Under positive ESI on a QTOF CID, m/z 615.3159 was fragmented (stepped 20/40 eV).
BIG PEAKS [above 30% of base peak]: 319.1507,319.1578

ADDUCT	[2M+Na]+
NEUTRAL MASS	296.1637
FORMULA	C17H20N4O
